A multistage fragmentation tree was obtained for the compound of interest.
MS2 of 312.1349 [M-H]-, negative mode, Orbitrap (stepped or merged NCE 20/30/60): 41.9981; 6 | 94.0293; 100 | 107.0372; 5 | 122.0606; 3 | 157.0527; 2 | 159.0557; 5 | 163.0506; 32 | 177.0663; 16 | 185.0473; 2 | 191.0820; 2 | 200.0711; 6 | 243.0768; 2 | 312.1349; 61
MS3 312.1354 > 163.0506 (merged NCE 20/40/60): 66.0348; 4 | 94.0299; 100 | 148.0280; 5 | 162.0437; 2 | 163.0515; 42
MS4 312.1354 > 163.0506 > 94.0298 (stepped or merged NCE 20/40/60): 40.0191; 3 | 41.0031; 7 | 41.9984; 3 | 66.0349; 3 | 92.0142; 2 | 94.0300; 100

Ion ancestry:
C17H18N3O3- -(C9H11NO)-> C8H7N2O2- -(C3H3NO)-> C5H4NO-
Question: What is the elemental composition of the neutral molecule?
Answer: C17H19N3O3
Question: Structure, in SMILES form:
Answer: COc1cccc(N2CCN(C(=O)c3cccc(=O)[nH]3)CC2)c1
